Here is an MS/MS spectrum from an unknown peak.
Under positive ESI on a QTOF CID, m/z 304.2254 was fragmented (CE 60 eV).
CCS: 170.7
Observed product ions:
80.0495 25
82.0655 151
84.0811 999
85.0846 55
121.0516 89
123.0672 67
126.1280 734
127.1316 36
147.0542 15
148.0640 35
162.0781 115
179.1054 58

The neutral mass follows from [M+H]+ as 304.2254 - 1.0073 = 303.2181 Da.
Formula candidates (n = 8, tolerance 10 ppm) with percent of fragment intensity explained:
C12H26FN7O -0.5 ppm, 82%
C17H28F3N +2.4 ppm, 83%
C14H30ClN5 -2.8 ppm, 83%
C15H25N7 +3.2 ppm, 96%
C14H29N3O4 +7.6 ppm, 87%
The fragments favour C15H25N7 (+3.2 ppm; RDBE 7).
Going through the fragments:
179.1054 C7H11N6+, loss of C8H15N
162.0781 C7H8N5+, loss of C8H18N2
148.0640 C6H6N5+, loss of C9H20N2
126.1280 C8H16N+, loss of C7H10N6
84.0811 C5H10N+, loss of C10H16N6; tetrahydropyridinium (piperidine type)
82.0655 C5H8N+, loss of C10H18N6
Bond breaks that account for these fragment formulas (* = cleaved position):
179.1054 *N(C)c1nc(N)c2cnn(C)c2n1
162.0781 *c1nc(N(*)C)nc2c1cnn2C
148.0640 *c1nc(N)c2cnn(C)c2n1
126.1280 *C1CCN(C(C)C)CC1
Confirmed: CC(C)N1CCC(N(C)c2nc(N)c3cnn(C)c3n2)CC1 (C15H25N7).
